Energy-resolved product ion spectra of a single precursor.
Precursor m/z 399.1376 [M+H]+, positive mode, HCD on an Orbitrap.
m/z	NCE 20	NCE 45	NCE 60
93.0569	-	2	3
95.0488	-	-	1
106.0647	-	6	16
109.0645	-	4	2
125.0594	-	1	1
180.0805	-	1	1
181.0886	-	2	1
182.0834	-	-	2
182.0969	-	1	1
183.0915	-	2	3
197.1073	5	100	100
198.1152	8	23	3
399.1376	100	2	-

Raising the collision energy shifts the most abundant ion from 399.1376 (C21H23N2O4S+) to 197.1073 (C13H13N2+).
Assign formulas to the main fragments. 197.1073 C13H13N2+; 106.0647 C7H8N+
Deduce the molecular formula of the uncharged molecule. C21H22N2O4S
Which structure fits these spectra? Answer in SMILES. COc1ccc(OC)c(S(=O)(=O)Nc2cccc(CCc3ccccn3)c2)c1
